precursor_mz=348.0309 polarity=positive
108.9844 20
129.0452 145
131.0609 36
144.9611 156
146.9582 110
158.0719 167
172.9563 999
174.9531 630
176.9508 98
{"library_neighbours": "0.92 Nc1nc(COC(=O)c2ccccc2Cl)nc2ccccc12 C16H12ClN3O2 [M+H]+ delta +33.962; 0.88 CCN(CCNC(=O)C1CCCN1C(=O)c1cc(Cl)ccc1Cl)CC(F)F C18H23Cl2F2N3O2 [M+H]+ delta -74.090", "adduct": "[M+H]+", "formula": "C16H11Cl2N3O2", "smiles": "Nc1nc(COC(=O)c2cccc(Cl)c2Cl)nc2ccccc12", "instrument": "Bruker timsTOF Pro 2", "collision_energy": "40 eV", "ccs": "175.3"}
